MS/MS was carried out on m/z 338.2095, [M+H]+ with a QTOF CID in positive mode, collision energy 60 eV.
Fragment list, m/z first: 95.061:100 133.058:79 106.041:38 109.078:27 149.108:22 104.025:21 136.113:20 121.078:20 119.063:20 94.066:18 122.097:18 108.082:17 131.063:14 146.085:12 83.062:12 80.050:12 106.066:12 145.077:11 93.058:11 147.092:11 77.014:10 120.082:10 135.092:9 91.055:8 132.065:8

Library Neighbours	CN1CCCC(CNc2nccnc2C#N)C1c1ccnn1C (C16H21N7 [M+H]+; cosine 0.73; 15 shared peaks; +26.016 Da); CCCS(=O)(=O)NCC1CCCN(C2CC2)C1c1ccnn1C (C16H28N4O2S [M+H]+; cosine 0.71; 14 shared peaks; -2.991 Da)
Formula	C18H23N7
Smiles	Cn1nccc1C1C(CNc2cnc(C#N)cn2)CCCN1C1CC1
